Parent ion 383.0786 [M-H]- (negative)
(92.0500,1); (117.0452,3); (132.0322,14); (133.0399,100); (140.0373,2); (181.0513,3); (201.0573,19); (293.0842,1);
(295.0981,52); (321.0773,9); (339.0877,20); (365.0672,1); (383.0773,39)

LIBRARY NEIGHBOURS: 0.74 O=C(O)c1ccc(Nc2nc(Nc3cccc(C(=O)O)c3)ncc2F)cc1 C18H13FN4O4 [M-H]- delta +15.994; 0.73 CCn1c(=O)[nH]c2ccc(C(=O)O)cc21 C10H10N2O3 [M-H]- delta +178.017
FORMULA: C18H13FN4O5
PRECURSOR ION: C18H12FN4O5-
FRAGMENTS: 339.0877 C17H12FN4O3-; 321.0773 C17H10FN4O2-; 295.0981 C16H12FN4O-
SMILES: O=C(O)c1ccc(Nc2nc(Nc3ccc(O)c(C(=O)O)c3)ncc2F)cc1
NAME: 5-((4-(4-Carboxyanilino)-5-fluoropyrimidin-2-yl)amino)-2-hydroxybenzoic acid
INSTRUMENT: Orbitrap ID-X
COLLISION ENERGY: merged NCE 20/30/60
